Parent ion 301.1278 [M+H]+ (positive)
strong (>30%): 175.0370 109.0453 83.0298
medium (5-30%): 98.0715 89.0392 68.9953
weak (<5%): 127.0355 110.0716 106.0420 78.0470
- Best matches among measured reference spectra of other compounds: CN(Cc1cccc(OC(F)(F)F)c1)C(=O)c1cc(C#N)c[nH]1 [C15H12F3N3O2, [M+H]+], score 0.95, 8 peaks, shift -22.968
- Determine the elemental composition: C13H15F3N4O
- SMILES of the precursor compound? Cc1nc(CCNCc2cccc(OC(F)(F)F)c2)n[nH]1
- Instrument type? Bruker timsTOF Pro 2
- Collision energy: 60 eV
- Collision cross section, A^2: 167.4
